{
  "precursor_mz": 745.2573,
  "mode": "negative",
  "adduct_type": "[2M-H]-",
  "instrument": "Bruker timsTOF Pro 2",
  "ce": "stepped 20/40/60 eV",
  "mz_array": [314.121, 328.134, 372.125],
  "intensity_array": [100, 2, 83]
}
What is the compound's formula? C20H20FNO5. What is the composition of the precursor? C40H39F2N2O10-. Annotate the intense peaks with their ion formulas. 372.125 C20H19FNO5-.
